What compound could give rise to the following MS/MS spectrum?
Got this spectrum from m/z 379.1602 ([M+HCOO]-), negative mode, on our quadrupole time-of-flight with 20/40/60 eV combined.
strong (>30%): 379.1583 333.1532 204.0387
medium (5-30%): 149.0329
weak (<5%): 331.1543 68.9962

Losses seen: CH2O2 (formic acid from the adduct) to 333.1532
Predicted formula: C14H21F3N4O2
Report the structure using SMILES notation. C1CCOC1C(CC)NC(=O)NCc1cn(C)nc1C(F)(F)F
